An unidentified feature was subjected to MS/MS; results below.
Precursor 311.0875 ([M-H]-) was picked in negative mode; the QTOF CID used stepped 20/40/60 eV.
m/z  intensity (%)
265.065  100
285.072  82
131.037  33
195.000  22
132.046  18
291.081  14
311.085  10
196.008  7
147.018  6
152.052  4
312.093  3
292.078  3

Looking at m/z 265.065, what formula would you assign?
C12H13N2O3S-
Loss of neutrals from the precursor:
C2H2 (acetylene) to 285.072
Which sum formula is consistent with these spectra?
C14H17FN2O3S
Which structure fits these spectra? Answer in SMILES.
C#CC(C)(CC)NS(=O)(=O)c1ccc(F)c(NC(C)=O)c1
